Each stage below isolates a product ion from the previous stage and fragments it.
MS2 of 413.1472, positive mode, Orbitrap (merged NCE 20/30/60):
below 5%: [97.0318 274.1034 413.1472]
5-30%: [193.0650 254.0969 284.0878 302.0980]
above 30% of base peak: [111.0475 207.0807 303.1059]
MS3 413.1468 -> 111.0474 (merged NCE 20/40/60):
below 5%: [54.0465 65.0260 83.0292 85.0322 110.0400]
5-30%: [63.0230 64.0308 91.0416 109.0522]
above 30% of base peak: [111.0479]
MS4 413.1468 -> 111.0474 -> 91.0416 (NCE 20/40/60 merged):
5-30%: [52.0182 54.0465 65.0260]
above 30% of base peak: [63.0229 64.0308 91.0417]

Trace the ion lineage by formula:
C26H19F2N2O+ -(C20H13FNO)-> C6H6FN+ -(FH)-> C6H5N+
Question: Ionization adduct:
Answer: [M+H]+
Question: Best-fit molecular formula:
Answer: C26H18F2N2O
Question: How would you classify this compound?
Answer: Anthracenes
Question: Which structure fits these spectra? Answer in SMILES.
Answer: O=C1c2ccccc2C(Cc2ccnc(F)c2)(Cc2ccnc(F)c2)c2ccccc21
